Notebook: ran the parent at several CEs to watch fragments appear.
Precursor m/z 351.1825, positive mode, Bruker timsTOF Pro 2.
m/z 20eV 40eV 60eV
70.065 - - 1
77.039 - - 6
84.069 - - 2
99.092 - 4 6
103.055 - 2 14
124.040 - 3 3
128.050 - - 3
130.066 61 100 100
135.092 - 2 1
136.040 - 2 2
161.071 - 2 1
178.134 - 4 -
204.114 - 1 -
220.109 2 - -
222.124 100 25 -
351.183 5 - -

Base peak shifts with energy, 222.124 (C11H16N3O2+) first, then 130.066 (C9H8N+) at the top of the ramp.
{"adduct": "[M+H]+", "fragments": "222.124 C11H16N3O2+, 130.066 C9H8N+", "formula": "C20H22N4O2", "smiles": "O=C(O)c1cccnc1CN1CCN(Cc2cc3ccccc3[nH]2)CC1"}
